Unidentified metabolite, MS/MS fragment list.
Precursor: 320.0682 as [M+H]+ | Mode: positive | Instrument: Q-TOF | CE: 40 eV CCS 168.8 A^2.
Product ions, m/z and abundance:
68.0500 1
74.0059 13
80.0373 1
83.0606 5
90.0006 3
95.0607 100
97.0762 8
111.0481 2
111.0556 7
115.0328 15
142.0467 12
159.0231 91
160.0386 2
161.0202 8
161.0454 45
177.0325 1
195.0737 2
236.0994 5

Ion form [M+H]+; neutral M computed as 320.0682 - 1.0073 = 319.0609.
75 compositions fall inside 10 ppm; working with C12H12F3N3O2S (+2.2 ppm; RDBE 7).
Breaking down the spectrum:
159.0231 C5H7N2O2S+, loss of C7H6F3N
142.0467 C7H6F2N+, loss of C5H7FN2O2S
115.0328 C4H7N2S+, loss of C8H6F3NO2
97.0762 C5H9N2+, loss of C7H4F3NO2S
95.0607 C5H7N2+, loss of C7H6F3NO2S
Candidate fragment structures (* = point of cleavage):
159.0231 *S(=O)(=O)c1cn(C)c(C)n1
97.0762 *c1cn(C)c(C)n1
95.0607 *c1cn(C)c(C)n1
These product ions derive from Cc1nc(S(=O)(=O)Nc2ccc(C(F)(F)F)cc2)cn1C, molecular formula C12H12F3N3O2S.
